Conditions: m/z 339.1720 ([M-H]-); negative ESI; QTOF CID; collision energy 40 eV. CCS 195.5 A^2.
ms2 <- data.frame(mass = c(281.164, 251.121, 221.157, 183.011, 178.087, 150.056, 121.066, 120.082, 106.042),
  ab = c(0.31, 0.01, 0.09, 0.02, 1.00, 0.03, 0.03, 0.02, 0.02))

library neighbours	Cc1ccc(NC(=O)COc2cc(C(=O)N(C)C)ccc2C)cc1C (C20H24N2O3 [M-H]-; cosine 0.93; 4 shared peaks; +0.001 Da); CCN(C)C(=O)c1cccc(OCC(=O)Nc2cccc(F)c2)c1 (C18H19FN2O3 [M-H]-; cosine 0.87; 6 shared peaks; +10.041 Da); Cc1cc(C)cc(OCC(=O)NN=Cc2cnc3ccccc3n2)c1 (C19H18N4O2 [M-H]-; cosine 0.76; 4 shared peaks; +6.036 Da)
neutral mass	340.1787
candidate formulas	C11H26FN6O3P (+1.4 ppm), C20H24N2O3 (+1.7 ppm), C15H25ClN6O (+4.2 ppm), C10H22F6N6 (-5.1 ppm), C15H33ClN2S2 (+5.6 ppm); 40 CHNOPSFCl formulas within 10 ppm
formula	C20H24N2O3
precursor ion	C20H23N2O3-
rdbe	10
groups	amide; benzene ring
smiles	CCN(C)C(=O)c1cccc(OCC(=O)Nc2cc(C)cc(C)c2)c1
